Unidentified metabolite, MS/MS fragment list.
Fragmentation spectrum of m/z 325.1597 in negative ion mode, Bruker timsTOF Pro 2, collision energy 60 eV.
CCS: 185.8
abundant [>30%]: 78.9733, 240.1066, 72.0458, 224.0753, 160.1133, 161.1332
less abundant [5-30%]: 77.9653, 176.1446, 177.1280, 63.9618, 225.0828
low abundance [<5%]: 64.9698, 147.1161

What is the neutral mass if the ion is [M-H]-? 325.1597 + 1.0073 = 326.1670 Da.
Accurate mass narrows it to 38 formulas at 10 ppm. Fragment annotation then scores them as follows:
C16H26N2O3S +1.7 ppm, 100%
C17H19FN6 +4.5 ppm, 66%
C10H27N6O2PS +4.9 ppm, 75%
C9H23FN8O2S +6.5 ppm, 100%
C12H22N8OS +10.0 ppm, 66%
Parsimony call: C16H26N2O3S (+1.7 ppm, RDBE 5) beats C9H23FN8O2S, which covers the fragments equally but needs more heteroatom kinds.
How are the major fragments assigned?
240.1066 C12H18NO2S-, loss of C4H7NO
224.0753 C11H14NO2S-, loss of C5H11NO
161.1332 C12H17-, loss of C4H8N2O3S
78.9733 HNO2S-, loss of C16H24NO
77.9653 NO2S-, loss of C16H25NO
72.0458 C3H6NO-, loss of C13H19NO2S
63.9618 O2S-, loss of C16H25N2O
Identified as CNC(=O)CCNS(=O)(=O)c1c(C)cc(C(C)(C)C)cc1C (molecular formula C16H26N2O3S).
